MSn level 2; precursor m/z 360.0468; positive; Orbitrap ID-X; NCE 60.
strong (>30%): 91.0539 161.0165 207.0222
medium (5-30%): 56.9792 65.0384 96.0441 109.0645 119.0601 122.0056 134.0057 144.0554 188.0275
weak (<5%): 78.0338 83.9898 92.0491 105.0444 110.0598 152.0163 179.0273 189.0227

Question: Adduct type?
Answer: [M+H]+
Question: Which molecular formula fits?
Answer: C16H13N3O3S2
Question: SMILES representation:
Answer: Cc1ccc(S(=O)(=O)NC(=O)c2csc(-c3ccccn3)n2)cc1
